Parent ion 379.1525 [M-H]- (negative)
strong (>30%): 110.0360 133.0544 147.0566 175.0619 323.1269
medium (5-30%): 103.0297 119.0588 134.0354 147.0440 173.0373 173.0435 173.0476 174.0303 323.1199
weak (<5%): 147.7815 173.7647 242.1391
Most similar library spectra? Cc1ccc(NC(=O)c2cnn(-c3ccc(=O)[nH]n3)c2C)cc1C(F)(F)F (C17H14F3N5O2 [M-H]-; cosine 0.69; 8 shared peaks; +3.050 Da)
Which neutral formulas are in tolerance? C19H20N6O3 (+0.2 ppm), C13H22F2N6O5 (-5.8 ppm), C14H26FN4O5P (-7.1 ppm); 104 CHNOPSFCl formulas within 10 ppm
Predicted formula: C19H20N6O3
Which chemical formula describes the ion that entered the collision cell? C19H19N6O3-
Which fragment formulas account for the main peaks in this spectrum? 323.1269 C16H15N6O2-; 175.0619 C8H7N4O-; 147.0566 C8H7N2O-
Identify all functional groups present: amide; benzene ring; pyrazole
Annotation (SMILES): CCC(=O)Nc1ccc(NC(=O)c2cnn(-c3ccc(=O)[nH]n3)c2C)cc1C
Exam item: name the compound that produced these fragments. 5-methyl-N-(3-methyl-4-propanamidophenyl)-1-(6-oxo-1,6-dihydropyridazin-3-yl)-1H-pyrazole-4-carboxamide
Instrument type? Bruker timsTOF Pro 2
Energy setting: 40 eV
CCS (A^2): 197.5
